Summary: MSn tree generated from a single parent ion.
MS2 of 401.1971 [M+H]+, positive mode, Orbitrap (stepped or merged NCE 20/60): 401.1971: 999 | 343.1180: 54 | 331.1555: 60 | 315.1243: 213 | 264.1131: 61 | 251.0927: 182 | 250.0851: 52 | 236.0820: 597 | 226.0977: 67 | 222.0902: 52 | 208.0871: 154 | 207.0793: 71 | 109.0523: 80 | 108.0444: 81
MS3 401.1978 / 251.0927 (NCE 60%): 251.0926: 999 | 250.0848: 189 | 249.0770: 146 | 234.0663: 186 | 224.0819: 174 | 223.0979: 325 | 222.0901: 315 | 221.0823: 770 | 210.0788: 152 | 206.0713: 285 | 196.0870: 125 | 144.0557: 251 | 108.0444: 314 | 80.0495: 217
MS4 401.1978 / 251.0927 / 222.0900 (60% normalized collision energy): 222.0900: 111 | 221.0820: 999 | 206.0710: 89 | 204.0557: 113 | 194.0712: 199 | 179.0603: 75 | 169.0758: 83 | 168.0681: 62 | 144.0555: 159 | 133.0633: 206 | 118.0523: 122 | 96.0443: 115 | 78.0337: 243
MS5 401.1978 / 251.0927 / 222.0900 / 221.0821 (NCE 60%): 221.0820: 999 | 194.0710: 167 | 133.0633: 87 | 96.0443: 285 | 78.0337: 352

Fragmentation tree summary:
C24H25N4O2+, minus C10H14O gives C14H11N4O+, minus CHO gives C13H10N4+, minus H gives C13H9N4+
1. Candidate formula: C24H24N4O2
2. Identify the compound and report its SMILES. CCOc1ccc(Nc2nc3ccccc3nc2Nc2ccc(OCC)cc2)cc1
